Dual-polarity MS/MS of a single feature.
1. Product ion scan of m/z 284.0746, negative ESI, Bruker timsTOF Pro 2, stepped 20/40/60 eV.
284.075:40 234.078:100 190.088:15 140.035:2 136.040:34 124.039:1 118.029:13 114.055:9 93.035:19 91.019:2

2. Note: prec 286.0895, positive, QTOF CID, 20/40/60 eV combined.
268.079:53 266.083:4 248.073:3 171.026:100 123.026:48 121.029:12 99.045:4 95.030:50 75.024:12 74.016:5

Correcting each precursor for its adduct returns 285.0819 from 284.0746 as [M-H]-; 285.0822 from 286.0895 as [M+H]+.
Determine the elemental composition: C13H13F2NO4
Formula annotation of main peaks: from the [M+H]+ precursor, 268.079 C13H12F2NO3+; 266.083 C13H13FNO4+; 171.026 C8H5F2O2+; 99.045 C5H7O2+
Please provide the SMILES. O=C(NCC1(C(=O)O)CC1)c1ccccc1OC(F)F
